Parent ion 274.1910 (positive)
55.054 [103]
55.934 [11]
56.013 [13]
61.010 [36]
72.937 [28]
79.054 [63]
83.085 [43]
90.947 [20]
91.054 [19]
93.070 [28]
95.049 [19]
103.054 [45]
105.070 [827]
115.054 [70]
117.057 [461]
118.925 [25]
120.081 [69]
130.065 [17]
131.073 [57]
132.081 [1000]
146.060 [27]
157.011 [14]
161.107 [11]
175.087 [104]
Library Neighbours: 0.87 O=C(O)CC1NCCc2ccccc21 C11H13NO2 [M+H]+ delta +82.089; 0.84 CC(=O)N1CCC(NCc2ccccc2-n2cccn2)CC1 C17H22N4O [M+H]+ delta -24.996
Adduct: [M+H]+
Formula: C16H23N3O
Fragments: 132.081 C9H10N+; 117.057 C8H7N+; 105.070 C8H9+
Groups: secondary amine; urea; benzene ring
Smiles: O=C(NCc1ccc2c(c1)CNC2)NC1CCCCC1
Instrument: Orbitrap ID-X
Collision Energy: 60% (normalized)
